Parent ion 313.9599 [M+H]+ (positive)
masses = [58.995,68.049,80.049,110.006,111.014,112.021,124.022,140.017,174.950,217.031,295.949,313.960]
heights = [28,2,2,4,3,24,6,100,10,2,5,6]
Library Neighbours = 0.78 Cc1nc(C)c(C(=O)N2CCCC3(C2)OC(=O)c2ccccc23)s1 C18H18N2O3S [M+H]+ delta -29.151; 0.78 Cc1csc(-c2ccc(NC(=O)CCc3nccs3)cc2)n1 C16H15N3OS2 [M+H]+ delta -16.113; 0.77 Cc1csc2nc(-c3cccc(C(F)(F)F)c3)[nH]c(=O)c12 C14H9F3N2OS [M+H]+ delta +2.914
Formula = C10H8BrN3O2S
Fragments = 295.949 C10H7BrN3OS+, 174.950 C4H4BrN2O+, 140.017 C6H6NOS+, 124.022 C6H6NS+, 112.021 C5H6NS+, 110.006 C5H4NS+
Smiles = Brc1cnc(OC2(c3nccs3)COC2)nc1
Instrument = Orbitrap ID-X
Collision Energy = merged NCE 20/30/60
